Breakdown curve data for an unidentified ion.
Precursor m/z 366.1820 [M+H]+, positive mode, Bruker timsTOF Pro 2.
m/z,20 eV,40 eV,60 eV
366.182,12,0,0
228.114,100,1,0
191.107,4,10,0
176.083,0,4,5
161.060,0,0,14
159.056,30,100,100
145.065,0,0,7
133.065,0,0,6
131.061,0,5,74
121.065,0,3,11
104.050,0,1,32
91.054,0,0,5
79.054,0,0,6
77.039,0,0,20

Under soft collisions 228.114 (C13H14N3O+) leads; under hard collisions 159.056 (C9H7N2O+) leads.
Fragments	228.114 C13H14N3O+, 161.060 C10H9O2+, 159.056 C9H7N2O+, 131.061 C8H7N2+, 121.065 C8H9O+, 77.039 C6H5+
Formula	C21H23N3O3
Name	2-(2,4-dimethoxyphenyl)-1-{7-methylimidazo[1,2-a]pyridine-2-carbonyl}pyrrolidine
Smiles	COc1ccc(C2CCCN2C(=O)c2cn3ccc(C)cc3n2)c(OC)c1
